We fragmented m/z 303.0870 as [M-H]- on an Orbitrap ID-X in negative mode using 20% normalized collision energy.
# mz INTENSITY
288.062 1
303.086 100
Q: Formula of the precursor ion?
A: C16H15O6-
Q: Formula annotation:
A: C16H16O6
Q: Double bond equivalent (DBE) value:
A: 9
Q: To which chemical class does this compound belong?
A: Organoheterocyclic compounds / Benzofurans
Q: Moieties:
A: ketone; phenol; methoxy; benzene ring
Q: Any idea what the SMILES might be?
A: COC1=CC(=O)CC(C)C12Oc1cc(OC)cc(O)c1C2=O
